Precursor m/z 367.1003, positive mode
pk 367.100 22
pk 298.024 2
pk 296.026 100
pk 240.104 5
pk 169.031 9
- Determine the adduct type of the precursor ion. [M+H]+
- Monoisotopic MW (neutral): 366.0917
- Possible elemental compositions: C16H16ClF5N2 (+2.2 ppm), C16H19ClN4O2S (+3.5 ppm), C10H20F2N2O8S (+6.0 ppm), C20H21Cl2FO (-6.4 ppm); 141 CHNOPSFCl formulas within 10 ppm
- State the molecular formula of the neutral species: C16H19ClN4O2S
- Note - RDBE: 9
- What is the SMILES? Cn1c(COc2ccccc2Cl)nnc1SCC(=O)N1CCCC1
- Instrument: Bruker timsTOF Pro 2
- Which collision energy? 20 eV
- CCS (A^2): 186.7
